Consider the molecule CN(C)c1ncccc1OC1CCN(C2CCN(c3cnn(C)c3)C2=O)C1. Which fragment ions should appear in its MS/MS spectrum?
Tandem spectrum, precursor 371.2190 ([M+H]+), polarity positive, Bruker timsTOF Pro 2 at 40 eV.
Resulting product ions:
m/z 70.0664 = 0.04 | 96.0816 = 0.65 | 98.0972 = 0.09 | 108.0565 = 0.05 | 110.0721 = 0.43 | 122.0725 = 0.07 | 124.0641 = 0.13 | 136.0511 = 0.08 | 136.0878 = 0.07 | 137.0718 = 0.04 | 139.0875 = 0.78 | 164.0826 = 0.99 | 193.1089 = 0.09 | 205.1454 = 0.09 | 215.1294 = 0.03 | 233.1404 = 1.00
